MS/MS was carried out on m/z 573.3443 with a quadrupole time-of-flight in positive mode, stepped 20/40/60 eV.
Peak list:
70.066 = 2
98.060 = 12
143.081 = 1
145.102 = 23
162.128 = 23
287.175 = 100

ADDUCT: [2M+H]+
FORMULA: C17H22N2O2
SMILES: Cc1ccc(C2CCCN2C(=O)C2CCCC(=O)N2)cc1
NAME: (6R)-6-[2-(4-methylphenyl)pyrrolidine-1-carbonyl]piperidin-2-one
